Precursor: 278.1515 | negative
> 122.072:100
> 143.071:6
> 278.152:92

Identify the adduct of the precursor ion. [M-H]-
Top-ranked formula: C14H21N3O3
What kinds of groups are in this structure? carboxylic acid, pyrimidine
Propose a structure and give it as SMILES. Cc1cc(NCC(C(=O)O)C2CCOCC2)nc(C)n1
Instrument: Bruker timsTOF Pro 2
Energy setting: 20 eV
CCS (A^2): 173.6
